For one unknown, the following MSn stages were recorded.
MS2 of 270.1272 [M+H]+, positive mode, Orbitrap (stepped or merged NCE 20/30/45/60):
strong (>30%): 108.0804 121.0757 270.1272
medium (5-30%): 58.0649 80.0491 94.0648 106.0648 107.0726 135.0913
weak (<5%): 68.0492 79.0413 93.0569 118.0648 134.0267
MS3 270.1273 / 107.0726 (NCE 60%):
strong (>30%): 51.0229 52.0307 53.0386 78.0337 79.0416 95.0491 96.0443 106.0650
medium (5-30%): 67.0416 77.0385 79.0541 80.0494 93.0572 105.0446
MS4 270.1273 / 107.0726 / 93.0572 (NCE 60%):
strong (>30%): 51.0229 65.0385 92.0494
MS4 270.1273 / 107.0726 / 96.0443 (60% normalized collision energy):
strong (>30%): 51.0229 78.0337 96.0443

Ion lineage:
C12H20N3O2S+, minus C5H11N2O2S gives C7H9N+, minus CH2 gives C6H7N+
Deduce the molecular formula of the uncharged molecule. C12H19N3O2S. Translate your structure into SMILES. CC(c1cccnc1)N(C)S(=O)(=O)N1CCCC1.
